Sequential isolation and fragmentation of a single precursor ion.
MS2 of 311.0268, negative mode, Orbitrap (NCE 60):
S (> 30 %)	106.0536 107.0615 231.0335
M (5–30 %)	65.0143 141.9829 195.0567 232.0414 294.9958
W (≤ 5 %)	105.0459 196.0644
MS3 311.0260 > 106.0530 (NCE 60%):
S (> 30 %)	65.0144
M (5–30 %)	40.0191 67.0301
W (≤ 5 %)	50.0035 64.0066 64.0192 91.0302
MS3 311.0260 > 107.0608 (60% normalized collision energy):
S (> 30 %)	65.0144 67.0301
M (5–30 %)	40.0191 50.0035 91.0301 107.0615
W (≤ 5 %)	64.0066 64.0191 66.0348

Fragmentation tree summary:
C13H12ClN2O3S- -(C7H6ClO3S)-> C6H6N2-
C13H12ClN2O3S- -(C7H5ClO3S)-> C6H7N2-
ADDUCT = [M-H]-
FORMULA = C13H13ClN2O3S
SMILES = COc1ccc(Cl)cc1S(=O)(=O)Nc1ccnc(C)c1
